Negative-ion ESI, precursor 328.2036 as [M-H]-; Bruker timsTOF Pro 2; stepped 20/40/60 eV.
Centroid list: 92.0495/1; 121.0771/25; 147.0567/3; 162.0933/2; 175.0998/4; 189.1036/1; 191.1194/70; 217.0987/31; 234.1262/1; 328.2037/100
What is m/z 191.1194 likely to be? C11H15N2O-
Which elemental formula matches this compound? C19H27N3O2
What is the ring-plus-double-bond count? 8
Predicted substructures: amide, urea, benzene ring
Deduced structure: CC(C)C(=O)Nc1cccc(CNC(=O)NCC2CC=CCC2)c1
